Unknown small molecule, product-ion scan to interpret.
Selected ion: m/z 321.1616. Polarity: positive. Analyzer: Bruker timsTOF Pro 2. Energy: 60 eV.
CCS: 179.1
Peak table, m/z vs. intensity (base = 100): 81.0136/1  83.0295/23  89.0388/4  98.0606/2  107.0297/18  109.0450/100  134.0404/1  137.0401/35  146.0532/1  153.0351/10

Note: [M+H]+ assumed; M = 321.1616 - 1.0073 = 320.1543 Da.
35 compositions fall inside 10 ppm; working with C17H21FN2O3 (+2.2 ppm; RDBE 8).
Candidate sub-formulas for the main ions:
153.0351 C8H6FO2+, loss of C9H16N2O
137.0401 C8H6FO+, loss of C9H16N2O2
109.0450 C7H6F+, loss of C10H16N2O3; fluorobenzyl
107.0297 C7H4F+, loss of C10H18N2O3
89.0388 C7H5+, loss of C10H17FN2O3
Matched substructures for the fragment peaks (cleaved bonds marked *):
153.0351 *OCc1cc(C(*)=O)ccc1F
109.0450 *Cc1cc(*)ccc1F
107.0297 *Cc1cc(*)ccc1F
Answer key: 3-[(cyclopropylmethoxy)methyl]-4-fluoro-N-(1-methyl-2-oxopyrrolidin-3-yl)benzamide (C17H21FN2O3); SMILES CN1CCC(NC(=O)c2ccc(F)c(COCC3CC3)c2)C1=O
